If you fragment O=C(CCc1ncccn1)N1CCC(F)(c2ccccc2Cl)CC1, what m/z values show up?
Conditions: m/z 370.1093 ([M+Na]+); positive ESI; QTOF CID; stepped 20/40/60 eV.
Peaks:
109.0439 | 100
148.0561 | 92
350.1050 | 71
Ion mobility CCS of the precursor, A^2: 189.1
